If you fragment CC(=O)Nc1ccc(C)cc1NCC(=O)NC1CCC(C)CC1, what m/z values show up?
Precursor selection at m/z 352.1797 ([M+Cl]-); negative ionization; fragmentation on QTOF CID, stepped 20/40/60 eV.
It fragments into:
131.061 <15> C8H7N2-, 154.126 <4>, 159.092 <3> C10H11N2-, 161.073 <10> C9H9N2O-, 274.192 <29> C16H24N3O-, 316.203 <100> C18H26N3O2-, 352.179 <48>
Ion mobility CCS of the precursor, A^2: 188.8
